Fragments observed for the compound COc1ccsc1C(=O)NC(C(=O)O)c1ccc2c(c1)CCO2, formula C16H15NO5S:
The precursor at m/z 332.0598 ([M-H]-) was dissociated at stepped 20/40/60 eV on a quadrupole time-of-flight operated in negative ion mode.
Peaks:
+++ (above 30% of base peak): 256.044 [C14H10NO2S-], 273.047 [C14H11NO3S-]
++ (5-30%): 146.062 [C9H8NO-], 144.046 [C9H6NO-], 113.007 [C5H5OS-]
+ (below 5%): 97.983 [C4H2OS-], 82.996 [C4H3S-], 213.038, 125.978 [C5H2O2S-], 255.036, 272.039 [C14H10NO3S-], 288.071 [C15H14NO3S-]
Ion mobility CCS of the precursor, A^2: 182.9
